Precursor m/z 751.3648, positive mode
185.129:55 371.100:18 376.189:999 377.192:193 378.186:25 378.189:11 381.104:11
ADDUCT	[2M+H]+
FORMULA	C19H25N3O5
SMILES	COc1cccc(C(=O)NCC(=O)NC2CCC(=O)NC2C2CCCO2)c1
INSTRUMENT	Bruker timsTOF Pro 2
COLLISION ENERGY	20 eV
CCS	265.0
